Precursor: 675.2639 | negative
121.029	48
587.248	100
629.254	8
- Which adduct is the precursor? [M+HCOO]-
- Proposed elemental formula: C33H42O12
- Which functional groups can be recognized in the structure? ester, alcohol, benzene ring
- Structure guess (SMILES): CC(=O)OC1CC2(O)C(OC(=O)c3ccccc3)C3C4(OC(C)=O)COC4CC(O)C3(C)C(O)C(OC(C)=O)C(=C1C)C2(C)C
- Best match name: 9-Dihydro-13-acetylbaccatin III
- Name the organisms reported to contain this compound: Taxus wallichiana
- Instrument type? Orbitrap ID-X
- Energy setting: NCE 15%
